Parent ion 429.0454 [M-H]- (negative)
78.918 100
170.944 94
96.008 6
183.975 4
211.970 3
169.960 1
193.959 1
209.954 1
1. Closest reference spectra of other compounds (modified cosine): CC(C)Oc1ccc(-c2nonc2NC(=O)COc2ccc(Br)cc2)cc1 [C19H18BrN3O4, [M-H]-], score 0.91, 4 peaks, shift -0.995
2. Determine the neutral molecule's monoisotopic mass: 430.0528
3. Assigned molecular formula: C20H19BrN2O4
4. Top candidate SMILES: COC(=O)C(Cc1c[nH]c2ccccc12)NC(=O)COc1ccc(Br)cc1
5. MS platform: Orbitrap ID-X
6. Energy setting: NCE 60
